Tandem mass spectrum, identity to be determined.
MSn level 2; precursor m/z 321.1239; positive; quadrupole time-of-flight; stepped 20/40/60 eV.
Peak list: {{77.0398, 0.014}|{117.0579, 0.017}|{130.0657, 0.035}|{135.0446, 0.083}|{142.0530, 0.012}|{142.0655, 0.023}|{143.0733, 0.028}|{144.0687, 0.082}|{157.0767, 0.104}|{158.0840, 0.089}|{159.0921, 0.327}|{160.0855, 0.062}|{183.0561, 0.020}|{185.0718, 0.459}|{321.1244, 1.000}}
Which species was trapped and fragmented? [M+H]+. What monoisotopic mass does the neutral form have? 320.1161. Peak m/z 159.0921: C10H11N2+. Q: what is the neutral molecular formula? C19H16N2O3. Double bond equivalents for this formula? 13. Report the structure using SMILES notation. c1(NC(=O)Cc2ccc3c(c2)OCO3)ccc(C)c2ncccc12.
